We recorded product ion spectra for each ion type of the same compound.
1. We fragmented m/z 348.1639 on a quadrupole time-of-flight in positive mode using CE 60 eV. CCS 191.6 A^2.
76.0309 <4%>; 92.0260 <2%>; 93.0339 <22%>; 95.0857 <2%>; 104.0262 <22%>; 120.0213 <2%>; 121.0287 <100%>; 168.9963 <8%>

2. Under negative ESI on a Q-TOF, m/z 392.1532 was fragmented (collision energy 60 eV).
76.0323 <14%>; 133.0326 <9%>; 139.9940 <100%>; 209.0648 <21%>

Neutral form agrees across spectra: 347.1566 from 348.1639 as [M+H]+, 347.1550 from 392.1532 as [M+HCOO]-.
Formula	C19H25NO3S
Fragments	from the [M+HCOO]- precursor, 209.0648 C11H13O2S-; 139.9940 C6H4O2S-; 133.0326 C5H9O2S-; 76.0323 C6H4-
Smiles	O=C(NCC1(C2CC2)CC1)c1ccc(S(=O)(=O)C2CCCC2)cc1
